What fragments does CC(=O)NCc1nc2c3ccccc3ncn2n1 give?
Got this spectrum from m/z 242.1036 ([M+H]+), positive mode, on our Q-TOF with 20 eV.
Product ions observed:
# major, over 30%
183.0669 [C10H7N4+], 200.0940 [C10H10N5+]
# moderate, 5 to 30%
201.0927, 242.1041 [C12H12N5O+]
# minor, up to 5%
224.0935 [C12H10N5+]
